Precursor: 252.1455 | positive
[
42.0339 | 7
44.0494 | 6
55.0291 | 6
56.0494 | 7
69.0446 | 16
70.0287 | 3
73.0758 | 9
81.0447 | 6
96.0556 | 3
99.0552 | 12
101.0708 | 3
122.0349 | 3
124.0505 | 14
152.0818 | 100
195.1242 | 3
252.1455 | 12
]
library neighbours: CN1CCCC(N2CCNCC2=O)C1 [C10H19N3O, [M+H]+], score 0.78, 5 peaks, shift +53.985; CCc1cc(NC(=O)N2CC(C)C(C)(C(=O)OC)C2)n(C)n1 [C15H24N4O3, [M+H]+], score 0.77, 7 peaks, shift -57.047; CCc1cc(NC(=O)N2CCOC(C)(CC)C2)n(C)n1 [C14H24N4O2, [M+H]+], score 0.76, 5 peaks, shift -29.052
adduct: [M+H]+
neutral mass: 251.1382
candidate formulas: C11H17N5O2 (0.0 ppm), C11H25NOS2 (+1.9 ppm), C6H18ClN9 (+3.4 ppm), C8H18FN5O3 (-4.6 ppm)
formula: C11H17N5O2
smiles: C1C(=O)NCCN1C(=O)Nc1cn(C)nc1CC
instrument: Orbitrap ID-X, MSn scans merged into one pseudo-MS2
collision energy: NCE 20/30/40/60 merged
